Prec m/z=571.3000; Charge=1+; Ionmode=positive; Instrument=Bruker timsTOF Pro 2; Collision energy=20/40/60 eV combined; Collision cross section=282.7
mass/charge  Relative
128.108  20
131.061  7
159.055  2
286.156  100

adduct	[2M+H]+
formula	C16H19N3O2
precursor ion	C32H39N6O4+
fragments	286.156 C16H20N3O2+; 131.061 C8H7N2+; 128.108 C7H14NO+
smiles	O=C(Cc1ccc2cn[nH]c2c1)N1CCC2(CCOC2)C1
name	2-(1H-indazol-6-yl)-1-{2-oxa-7-azaspiro[4.4]nonan-7-yl}ethan-1-one
